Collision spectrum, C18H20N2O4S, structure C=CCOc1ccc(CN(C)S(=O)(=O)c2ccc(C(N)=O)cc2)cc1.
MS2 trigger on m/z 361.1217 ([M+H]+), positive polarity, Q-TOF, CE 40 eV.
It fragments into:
| m/z | rel. int. | ion |
|---|---|---|
| 75.022 | 4 | C6H3+ |
| 91.055 | 5 | C7H7+ |
| 92.048 | 2 | C6H6N+ |
| 103.018 | 60 | C7H3O+ |
| 105.033 | 7 | C7H5O+ |
| 107.050 | 7 | C7H7O+ |
| 119.050 | 3 | C8H7O+ |
| 119.085 | 2 | C9H11+ |
| 120.045 | 100 | C7H6NO+ |
| 134.059 | 4 | C8H8NO+ |
| 145.064 | 2 | C10H9O+ |
| 147.081 | 26 | C10H11O+ |
| 184.007 | 27 | C7H6NO3S+ |
Collision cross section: 176.9
